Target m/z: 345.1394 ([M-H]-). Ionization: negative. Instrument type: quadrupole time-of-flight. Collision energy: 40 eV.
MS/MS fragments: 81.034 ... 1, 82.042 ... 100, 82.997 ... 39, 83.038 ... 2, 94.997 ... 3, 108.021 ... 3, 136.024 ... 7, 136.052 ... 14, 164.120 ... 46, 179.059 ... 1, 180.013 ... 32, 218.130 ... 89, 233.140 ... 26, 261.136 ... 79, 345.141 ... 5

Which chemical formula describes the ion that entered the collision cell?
C17H21N4O2S-
Exercise: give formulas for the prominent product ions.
261.136 C13H17N4O2-, 218.130 C12H16N3O-, 164.120 C9H14N3-, 82.997 C4H3S-, 82.042 C3H4N3-
What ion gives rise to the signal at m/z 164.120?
C9H14N3-
Predicted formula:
C17H22N4O2S
What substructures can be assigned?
amide, thiophene, pyrazole
Molecule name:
N-(1-cyclohexyl-1H-pyrazol-5-yl)-2-[(thiophen-2-yl)formamido]propanamide
Give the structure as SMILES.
CC(NC(=O)c1cccs1)C(=O)Nc1ccnn1C1CCCCC1
